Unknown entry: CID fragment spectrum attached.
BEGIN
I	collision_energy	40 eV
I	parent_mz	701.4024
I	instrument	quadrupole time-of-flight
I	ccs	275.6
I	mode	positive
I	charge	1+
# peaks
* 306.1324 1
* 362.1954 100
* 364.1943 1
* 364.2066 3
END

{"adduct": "[2M+Na]+", "formula": "C19H25N5O", "smiles": "C#CCn1cc(CN(C)C(=O)c2cc(C3CC3)n(C(C)(C)C)n2)cn1"}
